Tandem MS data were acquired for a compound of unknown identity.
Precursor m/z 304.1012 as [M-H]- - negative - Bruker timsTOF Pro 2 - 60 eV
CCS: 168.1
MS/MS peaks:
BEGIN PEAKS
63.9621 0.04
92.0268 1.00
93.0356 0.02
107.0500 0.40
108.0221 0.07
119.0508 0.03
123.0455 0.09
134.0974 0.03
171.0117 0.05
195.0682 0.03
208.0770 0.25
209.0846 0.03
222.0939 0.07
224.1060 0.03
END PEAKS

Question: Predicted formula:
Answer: C16H19NO3S
Question: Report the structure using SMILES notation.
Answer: CCc1cccc(C)c1NS(=O)(=O)c1cccc(OC)c1
